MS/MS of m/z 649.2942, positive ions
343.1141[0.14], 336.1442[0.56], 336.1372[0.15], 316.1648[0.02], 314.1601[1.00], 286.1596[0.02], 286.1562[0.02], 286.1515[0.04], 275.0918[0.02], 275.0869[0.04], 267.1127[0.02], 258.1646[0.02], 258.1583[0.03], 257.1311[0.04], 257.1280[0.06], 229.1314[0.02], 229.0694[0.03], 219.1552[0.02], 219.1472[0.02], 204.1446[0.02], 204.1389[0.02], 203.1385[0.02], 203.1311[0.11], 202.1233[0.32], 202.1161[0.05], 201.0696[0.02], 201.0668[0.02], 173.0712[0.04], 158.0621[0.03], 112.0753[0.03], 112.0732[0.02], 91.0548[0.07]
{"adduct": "[2M+Na]+", "formula": "C16H19N5O2", "diagnostic_ions": "91.0548 = benzyl/tropylium", "rdbe": "10", "name": "N-{[4-(piperidine-1-carbonyl)phenyl]methyl}-1H-1,2,3-triazole-4-carboxamide", "smiles": "c1[nH]nnc1C(=O)NCc1ccc(C(=O)N2CCCCC2)cc1", "instrument": "Bruker timsTOF Pro 2", "collision_energy": "20/40/60 eV combined", "ccs": "261.8"}
